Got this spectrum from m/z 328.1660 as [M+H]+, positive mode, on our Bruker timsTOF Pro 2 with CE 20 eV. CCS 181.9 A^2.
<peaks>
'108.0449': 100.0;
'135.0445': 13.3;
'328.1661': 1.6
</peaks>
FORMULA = C18H21N3O3
DIAGNOSTIC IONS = 135.0445 = methylenedioxybenzyl or methoxybenzoyl
GROUPS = amide; methoxy; benzene ring; piperazine
SMILES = c1cn(C)cc1C(=O)N1CCN(C(=O)c2ccc(OC)cc2)CC1
